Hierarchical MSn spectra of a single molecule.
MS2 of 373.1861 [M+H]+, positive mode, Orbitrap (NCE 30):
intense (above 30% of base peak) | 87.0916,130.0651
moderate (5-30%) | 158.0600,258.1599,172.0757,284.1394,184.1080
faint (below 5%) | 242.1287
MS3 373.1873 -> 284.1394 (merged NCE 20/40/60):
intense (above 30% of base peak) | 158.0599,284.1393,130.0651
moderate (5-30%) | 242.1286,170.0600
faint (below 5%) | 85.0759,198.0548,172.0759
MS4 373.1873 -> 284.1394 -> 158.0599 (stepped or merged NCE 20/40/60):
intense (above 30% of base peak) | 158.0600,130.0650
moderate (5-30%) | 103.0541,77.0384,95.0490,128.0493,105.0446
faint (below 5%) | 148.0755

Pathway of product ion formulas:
C19H25N4O4+ -(C3H7NO2)-> C16H18N3O2+
Q: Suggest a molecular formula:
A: C19H24N4O4
Q: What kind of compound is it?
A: Organoheterocyclic compounds > Indoles and derivatives > Tryptamines and derivatives
Q: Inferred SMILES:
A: O=C(O)CCNC(=O)N1CCN(C(=O)CCc2c[nH]c3ccccc23)CC1
